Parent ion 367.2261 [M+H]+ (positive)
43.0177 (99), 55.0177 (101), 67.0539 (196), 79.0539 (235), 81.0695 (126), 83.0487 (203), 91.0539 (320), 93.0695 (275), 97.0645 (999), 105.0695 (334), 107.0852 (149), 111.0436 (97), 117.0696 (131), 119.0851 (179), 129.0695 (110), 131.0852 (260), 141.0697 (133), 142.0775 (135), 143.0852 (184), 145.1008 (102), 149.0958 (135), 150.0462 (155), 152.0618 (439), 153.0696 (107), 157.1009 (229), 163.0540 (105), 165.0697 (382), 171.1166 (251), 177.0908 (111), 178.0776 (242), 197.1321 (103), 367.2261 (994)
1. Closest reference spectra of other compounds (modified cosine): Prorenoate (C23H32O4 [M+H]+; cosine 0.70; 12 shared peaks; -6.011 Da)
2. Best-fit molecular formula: C24H30O3
3. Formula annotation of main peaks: 152.0618 C12H8+; 105.0695 C8H9+; 97.0645 C6H9O+; 93.0695 C7H9+; 91.0539 C7H7+
4. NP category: Terpenoids / Steroids / Androstane steroids
5. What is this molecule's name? Drospirenone
6. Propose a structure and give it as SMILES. C1CC2(C)C(=CC1=O)C1CC1C1C2CCC2(C)C1C1CC1C21CCC(=O)O1
7. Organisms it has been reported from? Macaca fascicularis
8. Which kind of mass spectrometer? Orbitrap ID-X, MSn scans merged into one pseudo-MS2
9. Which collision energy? NCE 20/30/40/60 merged
